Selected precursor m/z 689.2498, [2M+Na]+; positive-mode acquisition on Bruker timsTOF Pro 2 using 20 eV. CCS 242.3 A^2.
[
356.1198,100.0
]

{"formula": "C14H18F3N3O3", "rdbe": "6"}
